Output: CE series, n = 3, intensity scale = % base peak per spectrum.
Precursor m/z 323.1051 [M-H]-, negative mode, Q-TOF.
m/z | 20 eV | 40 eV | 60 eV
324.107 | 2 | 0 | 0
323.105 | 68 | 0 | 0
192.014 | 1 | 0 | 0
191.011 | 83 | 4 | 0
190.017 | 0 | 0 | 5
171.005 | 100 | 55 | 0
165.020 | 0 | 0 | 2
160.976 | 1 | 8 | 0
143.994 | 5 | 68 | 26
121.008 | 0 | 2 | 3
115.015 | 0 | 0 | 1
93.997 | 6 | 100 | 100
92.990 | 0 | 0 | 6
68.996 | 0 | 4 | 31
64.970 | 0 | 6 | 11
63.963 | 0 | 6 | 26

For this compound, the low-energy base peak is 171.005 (C3H5F2N2O2S-) and the high-energy base peak is 93.997 (CH4NO2S-).
1. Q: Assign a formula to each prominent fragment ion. 171.005 C3H5F2N2O2S-; 143.994 C2H4F2NO2S-; 93.997 CH4NO2S-; 68.996 CF3-; 64.970 HO2S-; 63.963 O2S-
2. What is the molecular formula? C13H19F3N2O2S
3. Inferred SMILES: Cc1ccc(CC(C)N(C)S(=O)(=O)NCC(F)(F)F)cc1
4. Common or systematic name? {methyl[1-(4-methylphenyl)propan-2-yl]sulfamoyl}(2,2,2-trifluoroethyl)amine
